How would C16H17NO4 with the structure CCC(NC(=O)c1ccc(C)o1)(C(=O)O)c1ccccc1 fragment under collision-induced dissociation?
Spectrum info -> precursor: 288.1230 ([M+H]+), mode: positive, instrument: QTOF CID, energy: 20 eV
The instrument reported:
91.0541 (12, C7H7+), 107.0492 (42, C7H7O+), 109.0283 (41, C6H5O2+), 117.0697 (5, C9H9+), 119.0869 (2, C9H11+), 126.0552 (100, C6H8NO2+), 134.0963 (4, C9H12N+), 135.0806 (29, C9H11O+), 163.0756 (6, C10H11O2+), 242.1180 (29, C15H16NO2+)
Collision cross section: 163.1
